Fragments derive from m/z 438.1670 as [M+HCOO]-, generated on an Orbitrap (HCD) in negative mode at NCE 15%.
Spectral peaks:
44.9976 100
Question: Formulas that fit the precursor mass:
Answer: C22H23N3O4 (-0.2 ppm), C19H24FN3O5 (-3.1 ppm), C19H30ClF2NOS (-4.3 ppm); 48 CHNOPSFCl formulas within 5 ppm
Question: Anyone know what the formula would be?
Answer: C22H23N3O4
Question: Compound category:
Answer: N-acylpiperidines
Question: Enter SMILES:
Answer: Cc1ccc2c(c1)C(=O)NC1(CCN(C(=O)c3ccc4c(c3)OCO4)CC1)N2C
